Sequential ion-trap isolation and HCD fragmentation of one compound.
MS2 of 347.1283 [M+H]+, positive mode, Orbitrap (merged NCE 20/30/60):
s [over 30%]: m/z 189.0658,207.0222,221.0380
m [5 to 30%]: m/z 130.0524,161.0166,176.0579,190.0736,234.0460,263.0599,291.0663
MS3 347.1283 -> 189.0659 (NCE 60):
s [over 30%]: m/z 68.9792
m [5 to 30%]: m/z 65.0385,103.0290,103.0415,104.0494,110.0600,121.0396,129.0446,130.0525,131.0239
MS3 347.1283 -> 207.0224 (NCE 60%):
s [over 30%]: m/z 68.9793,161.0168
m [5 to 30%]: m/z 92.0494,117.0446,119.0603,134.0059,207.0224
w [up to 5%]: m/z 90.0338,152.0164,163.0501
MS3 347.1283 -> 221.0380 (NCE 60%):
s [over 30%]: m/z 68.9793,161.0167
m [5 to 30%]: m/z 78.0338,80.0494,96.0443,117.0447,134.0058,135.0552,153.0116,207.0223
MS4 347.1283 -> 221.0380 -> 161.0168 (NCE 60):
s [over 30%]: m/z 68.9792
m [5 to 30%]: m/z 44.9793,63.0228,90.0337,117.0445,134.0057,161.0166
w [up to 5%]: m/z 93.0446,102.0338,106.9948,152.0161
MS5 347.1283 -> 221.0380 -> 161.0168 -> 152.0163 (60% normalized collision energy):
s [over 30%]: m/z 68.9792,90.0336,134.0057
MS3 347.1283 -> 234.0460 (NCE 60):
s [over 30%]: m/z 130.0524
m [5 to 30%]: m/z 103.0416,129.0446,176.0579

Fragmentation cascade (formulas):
C15H19N6O2S+ -(C5H10N4S)-> C10H9N2O2+
C15H19N6O2S+ -(C6H12N4)-> C9H7N2O2S+
C15H19N6O2S+ -(C5H10N4)-> C10H9N2O2S+ -(C2H4O2)-> C8H5N2S+
Question: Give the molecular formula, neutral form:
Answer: C15H18N6O2S
Question: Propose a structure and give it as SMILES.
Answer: COC(=O)c1cccn2cc(CSc3nnnn3C(C)(C)C)nc12
